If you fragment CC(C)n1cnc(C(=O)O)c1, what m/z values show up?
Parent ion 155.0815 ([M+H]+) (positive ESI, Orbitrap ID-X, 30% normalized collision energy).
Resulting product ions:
#m/z  Intensity
83.0600  0.19
95.0237  0.26
109.0758  1.00
110.0837  0.08
111.0915  0.08
113.0343  0.21
127.0500  0.13
155.0814  0.53
